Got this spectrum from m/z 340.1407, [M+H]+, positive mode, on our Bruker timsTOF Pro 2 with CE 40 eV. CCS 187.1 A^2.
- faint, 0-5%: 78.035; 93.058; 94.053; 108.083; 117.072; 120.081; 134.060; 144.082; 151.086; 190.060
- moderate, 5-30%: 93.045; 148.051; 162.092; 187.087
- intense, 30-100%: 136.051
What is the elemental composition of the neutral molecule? C17H17N5O3. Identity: 3-methyl-4-(3-{3-oxo-2H,3H-[1,2,4]triazolo[4,3-a]pyridin-2-yl}propanamido)benzamide. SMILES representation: Cc1cc(C(N)=O)ccc1NC(=O)CCn1nc2ccccn2c1=O.
